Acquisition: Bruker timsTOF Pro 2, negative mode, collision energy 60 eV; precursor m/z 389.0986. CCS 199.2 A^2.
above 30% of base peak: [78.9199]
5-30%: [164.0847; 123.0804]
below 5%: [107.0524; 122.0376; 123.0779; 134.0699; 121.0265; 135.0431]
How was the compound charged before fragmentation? [M-H]-. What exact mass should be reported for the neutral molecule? 390.1055. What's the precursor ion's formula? C18H22BrN4O-. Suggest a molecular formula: C18H23BrN4O. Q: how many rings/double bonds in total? 9. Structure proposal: CCCc1cc(NC(=O)N2CC(Cc3ccccc3Br)C2)n(C)n1.
